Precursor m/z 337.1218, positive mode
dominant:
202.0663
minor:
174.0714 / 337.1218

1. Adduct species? [M+H]+
2. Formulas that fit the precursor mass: C16H17F5O2 (-1.0 ppm), C17H13FN6O (+3.1 ppm), C11H15F3N6O3 (-3.7 ppm); 41 CHNOPSFCl formulas within 5 ppm
3. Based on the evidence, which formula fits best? C17H13FN6O
4. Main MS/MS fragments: 202.0663 C12H9FNO+
5. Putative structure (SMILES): Fc1cc(CNc2ncnc3[nH]ncc23)ccc1Oc1cccnc1
6. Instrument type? Orbitrap ID-X
7. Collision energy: NCE 30%
